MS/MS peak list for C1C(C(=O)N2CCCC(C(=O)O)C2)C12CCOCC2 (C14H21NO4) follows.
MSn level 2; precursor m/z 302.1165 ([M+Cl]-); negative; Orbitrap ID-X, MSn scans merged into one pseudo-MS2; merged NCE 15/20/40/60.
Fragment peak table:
strong (>30%): 266.1388 [C14H20NO4-]
medium (5-30%): 41.9982 [CNO-] 81.0707 [C6H9-] 93.0707 [C7H9-] 124.0765 [C7H10NO-] 222.1493 [C13H20NO2-]
weak (<5%): 154.0869 [C8H12NO2-] 192.1388 [C12H18NO-]
